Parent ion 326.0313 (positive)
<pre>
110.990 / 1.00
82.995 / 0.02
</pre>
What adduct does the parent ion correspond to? [M+H]+. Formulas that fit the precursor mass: C14H12FNO3S2 (-0.7 ppm), C10H9ClN7O2P (-1.1 ppm), C13H12Cl2F3NO (-2.4 ppm), C7H18ClFN3O2PS2 (-3.2 ppm), C8H9ClFN5O6 (+4.6 ppm); 44 CHNOPSFCl formulas within 5 ppm. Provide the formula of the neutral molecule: C14H12FNO3S2. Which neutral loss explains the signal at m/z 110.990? C9H10FNO2S. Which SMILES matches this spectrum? O=C(c1ccsc1)N1CC(S(=O)(=O)c2ccc(F)cc2)C1. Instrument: Orbitrap ID-X. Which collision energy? NCE 60%.
